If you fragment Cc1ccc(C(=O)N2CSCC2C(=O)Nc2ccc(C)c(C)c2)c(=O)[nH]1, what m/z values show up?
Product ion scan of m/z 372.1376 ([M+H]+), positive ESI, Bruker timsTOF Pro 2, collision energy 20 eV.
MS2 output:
over 30%:
251.0494 223.0538 [C10H11N2O2S+] 136.0401 [C7H6NO2+]
5 to 30%:
354.1291 [C19H20N3O2S+]
up to 5%:
253.0496 237.1087 225.0487 [C13H9N2S+] 193.0453 154.0502 134.0965 [C9H12N+]
Collision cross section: 188.8
